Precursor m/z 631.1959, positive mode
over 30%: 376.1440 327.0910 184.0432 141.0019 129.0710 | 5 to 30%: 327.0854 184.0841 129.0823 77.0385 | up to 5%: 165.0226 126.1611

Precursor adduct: [2M+Na]+. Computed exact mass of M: 304.1035. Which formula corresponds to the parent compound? C13H15F3N2O3. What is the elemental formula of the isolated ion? C26H30F6N4NaO6+. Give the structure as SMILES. CCC(C)C(NC(=O)c1ccc(C(F)(F)F)cn1)C(=O)O. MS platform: Bruker timsTOF Pro 2. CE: 60 eV. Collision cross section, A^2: 249.5.
